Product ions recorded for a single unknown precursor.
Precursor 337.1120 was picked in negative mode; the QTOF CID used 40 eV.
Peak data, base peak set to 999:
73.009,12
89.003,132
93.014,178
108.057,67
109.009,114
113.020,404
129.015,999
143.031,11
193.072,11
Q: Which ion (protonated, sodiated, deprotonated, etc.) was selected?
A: [M-H]-
Q: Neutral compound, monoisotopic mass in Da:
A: 338.1190
Q: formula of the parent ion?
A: C15H15F2N4O3-
Q: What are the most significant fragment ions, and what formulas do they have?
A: 129.015 C6H3F2O-, 113.020 C6H3F2-, 109.009 C6H2FO-, 108.057 C5H6N3-, 93.014 C6H2F-
Q: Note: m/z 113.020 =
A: C6H3F2-
Q: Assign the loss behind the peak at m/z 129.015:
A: C9H12N4O2
Q: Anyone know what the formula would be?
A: C15H16F2N4O3
Q: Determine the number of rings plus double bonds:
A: 9
Q: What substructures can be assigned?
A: amide, methoxy, benzene ring, aryl fluoride
Q: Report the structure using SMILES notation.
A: COc1c(F)ccc(F)c1C(=O)NCC1CCC(c2ncn[nH]2)O1
